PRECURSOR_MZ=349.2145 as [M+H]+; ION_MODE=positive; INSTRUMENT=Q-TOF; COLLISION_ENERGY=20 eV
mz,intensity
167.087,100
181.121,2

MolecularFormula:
C20H24N6
Top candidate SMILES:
Cn1nnc(CN2CCN(C(c3ccccc3)c3ccccc3)CC2)n1
Compound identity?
1-(diphenylmethyl)-4-[(2-methyl-2H-1,2,3,4-tetrazol-5-yl)methyl]piperazine
